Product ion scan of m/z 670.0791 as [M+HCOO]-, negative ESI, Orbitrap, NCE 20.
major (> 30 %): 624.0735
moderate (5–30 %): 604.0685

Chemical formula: C26H17ClF9N3O3
Note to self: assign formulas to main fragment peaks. 624.0735 C26H16ClF9N3O3-
What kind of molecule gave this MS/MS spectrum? Benzenoids > Naphthalenes > Naphthalenecarboxylic acids and derivatives
Substructure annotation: amide; benzene ring; trifluoromethyl; aryl chloride
What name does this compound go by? Afoxolaner
Assigned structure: O=C(CNC(=O)c1ccc(C2=NOC(c3cc(Cl)cc(C(F)(F)F)c3)(C(F)(F)F)C2)c2ccccc12)NCC(F)(F)F
